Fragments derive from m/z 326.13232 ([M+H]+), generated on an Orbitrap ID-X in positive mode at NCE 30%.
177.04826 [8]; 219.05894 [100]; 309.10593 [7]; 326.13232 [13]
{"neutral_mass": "325.1249", "formula": "C18H19N3OS", "groups": "aniline nitrogen, benzene ring, thiophene, pyrimidine", "smiles": "Cc1ccc(NCc2nc3sc4c(c3c(=O)[nH]2)CCCC4)cc1"}
